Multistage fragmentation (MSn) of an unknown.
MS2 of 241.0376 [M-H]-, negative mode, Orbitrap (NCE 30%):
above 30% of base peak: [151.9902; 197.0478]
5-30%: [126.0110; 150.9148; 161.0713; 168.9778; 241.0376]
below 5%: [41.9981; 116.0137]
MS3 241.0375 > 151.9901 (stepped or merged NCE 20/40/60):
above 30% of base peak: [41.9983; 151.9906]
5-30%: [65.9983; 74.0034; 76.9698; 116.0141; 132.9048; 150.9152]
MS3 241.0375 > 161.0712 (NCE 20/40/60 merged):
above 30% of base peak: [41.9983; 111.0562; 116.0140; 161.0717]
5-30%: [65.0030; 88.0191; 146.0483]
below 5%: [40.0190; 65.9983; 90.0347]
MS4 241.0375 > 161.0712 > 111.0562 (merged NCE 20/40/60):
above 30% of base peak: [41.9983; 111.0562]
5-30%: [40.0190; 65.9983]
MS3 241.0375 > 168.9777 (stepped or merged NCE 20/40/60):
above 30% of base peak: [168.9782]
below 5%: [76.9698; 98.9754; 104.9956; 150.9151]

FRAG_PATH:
C10H10ClN2O3- -(C3H7NO2)-> C7H3ClNO-
C10H10ClN2O3- -(CHClO2)-> C9H9N2O- -(C4H2)-> C5H7N2O-
1. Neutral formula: C10H11ClN2O3
2. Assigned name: 2-chloro-4-[(dimethylcarbamoyl)amino]benzoic acid
3. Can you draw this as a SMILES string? CN(C)C(=O)Nc1ccc(C(=O)O)c(Cl)c1
